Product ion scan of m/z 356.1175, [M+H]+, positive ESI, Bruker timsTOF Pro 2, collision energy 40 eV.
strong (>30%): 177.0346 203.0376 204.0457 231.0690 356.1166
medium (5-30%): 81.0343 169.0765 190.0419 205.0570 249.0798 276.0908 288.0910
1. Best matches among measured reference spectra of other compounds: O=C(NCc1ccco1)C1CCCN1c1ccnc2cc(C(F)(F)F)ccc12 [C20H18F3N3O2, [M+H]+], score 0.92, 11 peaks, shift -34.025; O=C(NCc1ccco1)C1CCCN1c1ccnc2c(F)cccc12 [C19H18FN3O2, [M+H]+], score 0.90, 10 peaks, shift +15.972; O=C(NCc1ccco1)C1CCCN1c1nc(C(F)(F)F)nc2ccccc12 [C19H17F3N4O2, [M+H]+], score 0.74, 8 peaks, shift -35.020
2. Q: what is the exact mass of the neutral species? 355.1088
3. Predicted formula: C19H18ClN3O2
4. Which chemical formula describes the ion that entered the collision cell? C19H19ClN3O2+
5. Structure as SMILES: O=C(NCc1ccco1)C1CCCN1c1ccnc2ccc(Cl)cc12
